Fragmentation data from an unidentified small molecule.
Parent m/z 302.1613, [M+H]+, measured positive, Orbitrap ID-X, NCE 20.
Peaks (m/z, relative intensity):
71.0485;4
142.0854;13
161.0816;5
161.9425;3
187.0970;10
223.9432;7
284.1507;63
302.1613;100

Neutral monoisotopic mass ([M+H]+): 302.1613 - 1.0073 = 301.1540 Da
Neutral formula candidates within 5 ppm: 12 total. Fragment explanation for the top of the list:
C15H19N5O2 +0.5 ppm, 86%
C12H20FN5O3 -3.3 ppm, 72%
C14H23NO6 +4.9 ppm, 74%
Preferred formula C15H19N5O2 -- +0.5 ppm, RDBE 9, strongest fragment support.
Subformula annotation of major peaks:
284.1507 C15H18N5O+, loss of water (H2O)
187.0970 C10H11N4+, loss of C5H9NO2
161.0816 C8H9N4+, loss of C7H11NO2
71.0485 C4H7O+, loss of C11H13N5O
Interpreted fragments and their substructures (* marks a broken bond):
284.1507 *CCCC(*)C(=O)NCCNc1cc(-n2cccc2)ncn1
187.0970 *CCNc1cc(-n2cccc2)ncn1
161.0816 *Nc1cc(-n2cccc2)ncn1
71.0485 *C1CCCO1
Structure: O1CCCC1C(=O)NCCNc1cc(-n2cccc2)ncn1 (C15H19N5O2).
